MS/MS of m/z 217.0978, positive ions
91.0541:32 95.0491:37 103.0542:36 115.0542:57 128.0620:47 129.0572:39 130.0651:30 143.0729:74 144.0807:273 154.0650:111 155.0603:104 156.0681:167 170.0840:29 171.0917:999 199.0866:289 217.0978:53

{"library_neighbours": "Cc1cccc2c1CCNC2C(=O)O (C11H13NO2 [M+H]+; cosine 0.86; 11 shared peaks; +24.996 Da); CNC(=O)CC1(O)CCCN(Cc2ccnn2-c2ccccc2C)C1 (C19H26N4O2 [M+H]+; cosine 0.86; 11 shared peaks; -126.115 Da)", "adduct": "[M+H]+", "candidate_formulas": "C7H15F3N2S (-1.3 ppm), C9H13FN2O3 (-2.3 ppm), C12H12N2O2 (+3.0 ppm), C10H17O3P (-4.7 ppm)", "formula": "C12H12N2O2", "fragments": "199.0866 C12H11N2O+, 171.0917 C11H11N2+, 144.0807 C10H10N+", "neutral_losses": "H2O (water) to 199.0866, CH2O2 (formic acid (or H2O + CO)) to 171.0917", "rdbe": "8", "smiles": "Cn1nc(C2CC2C(=O)O)c2ccccc21", "instrument": "Orbitrap ID-X, MSn scans merged into one pseudo-MS2", "collision_energy": "merged NCE 20/30/40/45/60"}
